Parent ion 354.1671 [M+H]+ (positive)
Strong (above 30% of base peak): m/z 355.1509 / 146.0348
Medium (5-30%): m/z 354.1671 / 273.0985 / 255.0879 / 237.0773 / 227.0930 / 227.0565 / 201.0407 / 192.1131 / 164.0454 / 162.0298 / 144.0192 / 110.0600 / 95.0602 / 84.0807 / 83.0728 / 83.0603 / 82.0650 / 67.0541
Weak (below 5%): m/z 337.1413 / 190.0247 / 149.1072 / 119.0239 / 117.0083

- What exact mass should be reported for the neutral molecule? 353.1600
- Identify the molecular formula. C17H19N7O2
- Write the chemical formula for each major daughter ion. 255.0879 C13H11N4O2+; 201.0407 C9H5N4O2+; 192.1131 C10H14N3O+; 146.0348 C7H4N3O+; 144.0192 C7H2N3O+; 110.0600 C6H8NO+; 83.0603 C4H7N2+; 67.0541 C5H7+
- Identify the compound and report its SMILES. Cc1cnn(C2CCCN(C(=O)c3ccnc4c(C(N)=O)cnn34)C2)c1
- Instrument: Orbitrap ID-X
- Energy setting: stepped or merged NCE 20/45/60
